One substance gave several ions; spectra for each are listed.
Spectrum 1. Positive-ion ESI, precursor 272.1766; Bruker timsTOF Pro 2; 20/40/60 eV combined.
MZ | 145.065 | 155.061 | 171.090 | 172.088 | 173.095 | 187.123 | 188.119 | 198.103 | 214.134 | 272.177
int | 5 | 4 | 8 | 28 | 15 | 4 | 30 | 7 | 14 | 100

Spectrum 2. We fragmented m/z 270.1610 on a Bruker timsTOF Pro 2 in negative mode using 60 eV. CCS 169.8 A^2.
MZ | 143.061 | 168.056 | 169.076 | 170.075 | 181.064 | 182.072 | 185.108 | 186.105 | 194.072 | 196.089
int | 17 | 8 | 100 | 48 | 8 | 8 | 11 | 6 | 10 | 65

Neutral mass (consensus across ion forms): 271.1693 from 272.1766 as [M+H]+; 271.1683 from 270.1610 as [M-H]-
Formula: C16H21N3O
Fragments: from the [M-H]- precursor, 196.089 C12H10N3-; 194.072 C12H8N3-; 185.108 C12H13N2-; 169.076 C11H9N2-; 168.056 C10H6N3-
Name: (3-{[6-(propan-2-yl)quinazolin-4-yl]amino}cyclobutyl)methanol
Smiles: CC(C)c1ccc2ncnc(NC3CC(CO)C3)c2c1
